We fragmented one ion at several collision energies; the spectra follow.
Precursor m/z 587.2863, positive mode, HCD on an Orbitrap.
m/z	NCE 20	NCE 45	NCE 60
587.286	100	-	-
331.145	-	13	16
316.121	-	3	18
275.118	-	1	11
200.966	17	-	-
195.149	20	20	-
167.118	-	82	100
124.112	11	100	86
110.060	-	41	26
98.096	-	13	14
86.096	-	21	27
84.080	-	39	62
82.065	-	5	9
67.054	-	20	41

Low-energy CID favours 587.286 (C33H39N4O6+), whereas high-energy CID favours 167.118 (C9H15N2O+).
Q: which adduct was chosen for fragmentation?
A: [M+H]+
Q: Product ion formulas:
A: 331.145 C21H19N2O2+, 316.121 C20H16N2O2+, 275.118 C18H15N2O+, 195.149 C11H19N2O+, 167.118 C9H15N2O+, 124.112 C8H14N+, 110.060 C6H8NO+, 98.096 C6H12N+
Q: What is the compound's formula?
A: C33H38N4O6
Q: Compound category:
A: Alkaloids and derivatives / Camptothecins
Q: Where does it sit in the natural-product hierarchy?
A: Alkaloids > Tryptophan alkaloids > Pyrroloquinoline alkaloids
Q: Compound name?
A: irinotecan
Q: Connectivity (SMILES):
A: CCc1c2c(nc3ccc(OC(=O)N4CCC(N5CCCCC5)CC4)cc13)-c1cc3c(c(=O)n1C2)COC(=O)C3(O)CC
